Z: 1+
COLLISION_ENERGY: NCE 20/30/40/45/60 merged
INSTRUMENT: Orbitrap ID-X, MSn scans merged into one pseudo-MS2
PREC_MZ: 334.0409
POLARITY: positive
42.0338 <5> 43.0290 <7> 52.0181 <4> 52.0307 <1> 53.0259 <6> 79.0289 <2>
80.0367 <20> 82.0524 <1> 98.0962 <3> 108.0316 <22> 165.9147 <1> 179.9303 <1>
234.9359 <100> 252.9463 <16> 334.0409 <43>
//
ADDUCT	[M+H]+
FORMULA	C11H16IN3O
PRECURSOR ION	C11H17IN3O+
RDBE	5
SMILES	CC1CCCN(C(=O)c2nn(C)cc2I)C1
